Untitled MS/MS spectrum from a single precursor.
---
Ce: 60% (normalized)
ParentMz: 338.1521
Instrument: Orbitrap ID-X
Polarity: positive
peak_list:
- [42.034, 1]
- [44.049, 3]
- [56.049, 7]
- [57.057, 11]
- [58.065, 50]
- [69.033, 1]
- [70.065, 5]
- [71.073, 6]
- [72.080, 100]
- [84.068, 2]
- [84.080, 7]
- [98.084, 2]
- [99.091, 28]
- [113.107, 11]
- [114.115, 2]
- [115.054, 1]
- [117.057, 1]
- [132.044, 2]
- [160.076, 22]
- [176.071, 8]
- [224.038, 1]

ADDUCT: [M+H]+
NEUTRAL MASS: 337.1460
PRECURSOR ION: C16H24N3O3S+
FRAGMENTS: 160.076 C10H10NO+, 99.091 C5H11N2+, 72.080 C4H10N+, 58.065 C3H8N+, 57.057 C3H7N+
DIAGNOSTIC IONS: 70.065 = pyrrolinium (proline/pyrrolidine immonium)
FORMULA: C16H23N3O3S
RDBE: 7
GROUPS: lactam; tertiary amine; sulfonamide; benzene ring; piperazine
SMILES: CCN1CCN(S(=O)(=O)c2ccc(N3CCCC3=O)cc2)CC1
NAME: 1-{4-[(4-ethyl-1-piperazinyl)sulfonyl]phenyl}-2-pyrrolidinone
